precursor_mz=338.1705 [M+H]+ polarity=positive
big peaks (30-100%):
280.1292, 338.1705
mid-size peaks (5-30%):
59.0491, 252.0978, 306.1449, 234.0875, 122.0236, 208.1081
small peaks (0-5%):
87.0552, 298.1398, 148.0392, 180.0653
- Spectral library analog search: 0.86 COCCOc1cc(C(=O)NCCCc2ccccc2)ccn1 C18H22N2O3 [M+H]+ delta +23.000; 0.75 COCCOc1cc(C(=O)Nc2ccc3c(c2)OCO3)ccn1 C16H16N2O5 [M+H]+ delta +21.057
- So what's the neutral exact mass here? 337.1638
- Candidate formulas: C19H28ClNS (+0.4 ppm), C14H25F2N3O2S (-1.0 ppm), C16H23N3O5 (-1.6 ppm); 14 CHNOPSFCl formulas within 5 ppm
- Which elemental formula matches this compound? C16H23N3O5
- Assign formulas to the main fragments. 280.1292 C13H18N3O4+, 252.0978 C11H14N3O4+, 59.0491 C3H7O+
- Groups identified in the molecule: amide; methoxy; carbamate; pyridine; piperazine
- Structure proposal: O(CC)C(=O)N1CCN(C(=O)c2ccnc(OCCOC)c2)CC1
- MS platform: Orbitrap ID-X
- CE: NCE 20%
